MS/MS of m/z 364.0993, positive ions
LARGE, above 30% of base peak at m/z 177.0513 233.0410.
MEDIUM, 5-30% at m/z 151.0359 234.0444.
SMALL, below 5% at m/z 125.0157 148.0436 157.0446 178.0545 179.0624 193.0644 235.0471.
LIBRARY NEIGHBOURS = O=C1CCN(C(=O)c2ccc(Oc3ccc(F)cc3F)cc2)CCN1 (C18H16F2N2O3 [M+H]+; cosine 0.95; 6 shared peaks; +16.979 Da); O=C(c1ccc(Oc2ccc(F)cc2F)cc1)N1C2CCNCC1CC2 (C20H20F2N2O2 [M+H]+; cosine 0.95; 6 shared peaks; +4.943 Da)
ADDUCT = [M+H]+
FORMULA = C18H15F2NO5
FRAGMENTS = 233.0410 C13H7F2O2+; 177.0513 C11H7F2+; 157.0446 C11H6F+
RDBE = 11
SMILES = O=C(O)C1COCCN1C(=O)c1ccc(Oc2ccc(F)c(F)c2)cc1
INSTRUMENT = Bruker timsTOF Pro 2
COLLISION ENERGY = stepped 20/40/60 eV
CCS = 185.8
